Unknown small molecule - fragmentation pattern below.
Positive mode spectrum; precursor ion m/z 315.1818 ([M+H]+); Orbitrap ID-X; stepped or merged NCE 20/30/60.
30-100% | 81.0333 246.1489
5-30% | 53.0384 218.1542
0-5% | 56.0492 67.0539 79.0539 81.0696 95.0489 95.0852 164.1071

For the [M+H]+ case the neutral comes to 315.1818 - 1.0073 = 314.1745 Da.
14 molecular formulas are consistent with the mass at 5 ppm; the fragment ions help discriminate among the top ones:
C17H22N4O2 +0.8 ppm, 100%
C14H23FN4O3 -2.8 ppm, 100%
C12H23ClN8 +3.5 ppm, 62%
C15H27N2O3P -4.5 ppm, 59%
Equal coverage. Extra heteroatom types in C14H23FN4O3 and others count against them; C17H22N4O2 stands (+0.8 ppm, RDBE 9).
Here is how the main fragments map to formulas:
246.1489 C15H20NO2+, loss of C2H3N3
218.1542 C14H20NO+, loss of C3H3N3O
81.0696 C6H9+, loss of C11H14N4O2
81.0333 C5H5O+, loss of C12H18N4O
53.0384 C4H5+, loss of C13H18N4O2
Fragment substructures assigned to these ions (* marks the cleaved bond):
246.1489 *Cc1ccc(C(=O)N2CCC3(CCCC3)CC2)o1
81.0333 *Cc1ccc(*)o1
53.0384 *CCCC*
The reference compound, C1CC2(CCCC2)CCN1C(=O)c1ccc(Cn2ccnn2)o1, has the formula C17H22N4O2.
